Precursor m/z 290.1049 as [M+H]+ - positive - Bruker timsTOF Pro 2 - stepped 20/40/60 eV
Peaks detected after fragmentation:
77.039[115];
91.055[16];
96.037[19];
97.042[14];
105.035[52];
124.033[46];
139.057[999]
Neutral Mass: 289.0975
Candidate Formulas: C13H12FN5O2 (+0.4 ppm), C11H17FN3O3P (-5.3 ppm), C9H18ClF2N3O3 (-9.9 ppm); 35 CHNOPSFCl formulas within 10 ppm
Formula: C13H12FN5O2
Groups: methoxy, benzene ring, pyrazole, aryl fluoride
Smiles: COc1ccc(Cn2nnc3c(cnn3C)c2=O)cc1F
